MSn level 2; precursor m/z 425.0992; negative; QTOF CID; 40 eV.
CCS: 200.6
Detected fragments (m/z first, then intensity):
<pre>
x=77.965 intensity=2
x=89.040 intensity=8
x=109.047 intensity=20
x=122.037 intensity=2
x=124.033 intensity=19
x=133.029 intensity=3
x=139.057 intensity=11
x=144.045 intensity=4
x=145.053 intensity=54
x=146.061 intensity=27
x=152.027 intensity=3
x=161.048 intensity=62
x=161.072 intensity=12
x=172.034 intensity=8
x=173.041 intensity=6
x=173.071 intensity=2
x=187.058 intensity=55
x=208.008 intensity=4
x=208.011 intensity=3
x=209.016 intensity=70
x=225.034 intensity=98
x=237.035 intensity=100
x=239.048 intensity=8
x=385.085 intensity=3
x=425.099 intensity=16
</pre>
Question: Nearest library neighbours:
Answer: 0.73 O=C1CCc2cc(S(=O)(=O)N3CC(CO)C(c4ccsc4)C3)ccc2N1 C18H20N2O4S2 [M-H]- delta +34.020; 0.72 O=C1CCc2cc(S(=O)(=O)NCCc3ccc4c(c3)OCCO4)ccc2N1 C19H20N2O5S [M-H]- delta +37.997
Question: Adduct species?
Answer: [M-H]-
Question: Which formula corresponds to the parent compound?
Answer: C19H20F2N2O5S
Question: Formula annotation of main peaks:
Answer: 172.034 C8H6F2O2-, 146.061 C9H8NO-, 145.053 C9H7NO-, 144.045 C9H6NO-, 139.057 C8H8FO-, 133.029 C8H5O2-, 124.033 C7H5FO-, 89.040 C7H5-
Question: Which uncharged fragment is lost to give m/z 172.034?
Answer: C11H13N2O3S
Question: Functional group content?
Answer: lactam; methoxy; sulfonamide; benzene ring
Question: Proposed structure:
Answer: S(=O)(=O)(NCCc1ccc(OC(F)F)c(OC)c1)c1ccc2c(c1)CCC(=O)N2
